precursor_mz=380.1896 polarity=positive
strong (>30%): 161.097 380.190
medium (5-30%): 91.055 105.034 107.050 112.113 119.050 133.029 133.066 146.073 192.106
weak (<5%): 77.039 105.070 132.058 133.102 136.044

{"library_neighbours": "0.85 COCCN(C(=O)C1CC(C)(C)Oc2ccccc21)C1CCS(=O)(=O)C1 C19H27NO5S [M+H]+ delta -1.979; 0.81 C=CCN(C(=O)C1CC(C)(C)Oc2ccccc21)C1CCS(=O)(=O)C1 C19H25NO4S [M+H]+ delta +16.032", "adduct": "[M+H]+", "neutral_mass": "379.1817", "formula": "C20H29NO4S", "fragments": "192.106 C8H18NO2S+, 161.097 C11H13O+, 133.029 C8H5O2+", "diagnostic_ions": "91.055 = benzyl/tropylium; 77.039 = phenyl", "groups": "amide; sulfone; benzene ring", "smiles": "c1cccc2c1C(C(=O)N(CCCC)C1CCS(=O)(=O)C1)CC(C)(C)O2", "instrument": "Bruker timsTOF Pro 2", "collision_energy": "20/40/60 eV combined", "ccs": "191.5"}
